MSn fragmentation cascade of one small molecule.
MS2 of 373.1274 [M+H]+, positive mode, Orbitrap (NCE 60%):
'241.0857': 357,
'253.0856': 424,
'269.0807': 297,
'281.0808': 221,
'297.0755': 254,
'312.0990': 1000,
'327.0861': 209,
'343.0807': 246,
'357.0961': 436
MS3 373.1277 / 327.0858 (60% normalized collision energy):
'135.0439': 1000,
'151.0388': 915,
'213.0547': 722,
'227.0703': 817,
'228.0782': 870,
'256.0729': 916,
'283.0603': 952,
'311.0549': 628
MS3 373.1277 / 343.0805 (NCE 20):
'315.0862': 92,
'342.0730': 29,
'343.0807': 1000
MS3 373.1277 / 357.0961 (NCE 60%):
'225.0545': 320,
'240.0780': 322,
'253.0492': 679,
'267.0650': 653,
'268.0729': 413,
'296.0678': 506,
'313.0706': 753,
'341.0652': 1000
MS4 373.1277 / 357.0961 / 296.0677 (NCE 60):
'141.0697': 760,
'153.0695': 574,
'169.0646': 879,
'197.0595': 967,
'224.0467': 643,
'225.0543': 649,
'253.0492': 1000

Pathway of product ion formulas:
C20H21O7+, minus C2H6O gives C18H15O6+
C20H21O7+, minus C2H6 gives C18H15O7+
C20H21O7+, minus CH4 gives C19H17O7+, minus C2H5O2 gives C17H12O5+
Formula: C20H20O7
Class: Phenylpropanoids and polyketides / Flavonoids
Np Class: Shikimates and Phenylpropanoids; Flavonoids
Name: Quercetin pentamethyl ether
Smiles: COc1cc(OC)c2c(=O)c(OC)c(-c3ccc(OC)c(OC)c3)oc2c1
